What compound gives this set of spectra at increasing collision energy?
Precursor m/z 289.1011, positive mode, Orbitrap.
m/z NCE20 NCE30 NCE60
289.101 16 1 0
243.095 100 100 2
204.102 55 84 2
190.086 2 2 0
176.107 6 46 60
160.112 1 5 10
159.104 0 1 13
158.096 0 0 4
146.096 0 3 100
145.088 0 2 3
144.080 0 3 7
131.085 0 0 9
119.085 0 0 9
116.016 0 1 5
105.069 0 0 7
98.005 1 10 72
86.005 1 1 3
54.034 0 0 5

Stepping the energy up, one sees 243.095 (C14H15N2S+) lose its lead to 146.096 (C10H12N+).
Q: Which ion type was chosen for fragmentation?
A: [M+H]+
Q: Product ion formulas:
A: 243.095 C14H15N2S+; 204.102 C12H14NO2+; 176.107 C11H14NO+; 160.112 C11H14N+; 159.104 C11H13N+; 146.096 C10H12N+; 98.005 C4H4NS+
Q: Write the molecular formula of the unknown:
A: C15H16N2O2S
Q: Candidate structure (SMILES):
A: Cc1cccc2c1CCN(Cc1nccs1)C2C(=O)O
